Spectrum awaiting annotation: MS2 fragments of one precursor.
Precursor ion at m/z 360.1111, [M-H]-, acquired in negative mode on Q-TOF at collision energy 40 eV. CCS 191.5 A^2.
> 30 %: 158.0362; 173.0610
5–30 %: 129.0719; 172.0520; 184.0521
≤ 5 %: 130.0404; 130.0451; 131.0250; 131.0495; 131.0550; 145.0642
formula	C19H15N5O3
smiles	Cc1ccc2c(=O)cc(C(=O)Nc3ccc(-n4ncnn4)cc3)oc2c1C
name	7,8-dimethyl-4-oxo-N-[4-(2H-1,2,3,4-tetrazol-2-yl)phenyl]-4H-chromene-2-carboxamide
